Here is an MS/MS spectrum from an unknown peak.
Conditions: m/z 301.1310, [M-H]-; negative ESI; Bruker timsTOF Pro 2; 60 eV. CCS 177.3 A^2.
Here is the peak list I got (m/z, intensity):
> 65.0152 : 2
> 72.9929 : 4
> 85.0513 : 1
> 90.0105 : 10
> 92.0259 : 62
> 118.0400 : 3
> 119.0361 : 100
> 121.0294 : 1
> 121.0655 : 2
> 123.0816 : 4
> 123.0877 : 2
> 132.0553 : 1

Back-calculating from [M-H]-, 301.1310 + 1.0073 yields a neutral mass of 302.1383 Da.
Got 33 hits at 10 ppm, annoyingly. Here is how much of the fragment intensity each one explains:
C15H18N4O3 +1.3 ppm, 100%
C13H20F2N4S +2.0 ppm, 99%
C12H19FN4O4 -2.5 ppm, 100%
C12H22N4O3S -9.9 ppm, 100%
Parsimony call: C15H18N4O3 (+1.3 ppm, RDBE 9) beats C12H19FN4O4, which covers the fragments equally but needs more heteroatom kinds.
Main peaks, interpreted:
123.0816 C8H11O-, loss of C7H6N4O2
119.0361 C5H3N4-, loss of C10H14O3
92.0259 C4H2N3-, loss of C11H15NO3
90.0105 C4N3-, loss of C11H17NO3
72.9929 C2HO3-, loss of C13H16N4
Give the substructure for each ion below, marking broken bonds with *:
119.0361 *N(*)c1ncncc1C#N
72.9929 *OC(*)C(=O)O
Structure: N#Cc1cncnc1N1CCC(C2CCC(C(=O)O)O2)CC1 (C15H18N4O3).
